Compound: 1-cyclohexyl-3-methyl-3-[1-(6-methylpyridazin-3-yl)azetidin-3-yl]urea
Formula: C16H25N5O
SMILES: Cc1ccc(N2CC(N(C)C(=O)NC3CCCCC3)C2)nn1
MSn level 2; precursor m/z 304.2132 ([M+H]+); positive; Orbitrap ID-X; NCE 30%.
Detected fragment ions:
# Mass	Abundance	label
179.129	1.00	C9H15N4+
148.087	0.69	C8H10N3+
304.213	0.21	C16H26N5O+
222.135	0.17	C10H16N5O+
136.087	0.05	C7H10N3+
191.093	0.04	C9H11N4O+
110.071	0.03	C5H8N3+
113.071	0.03	C5H9N2O+
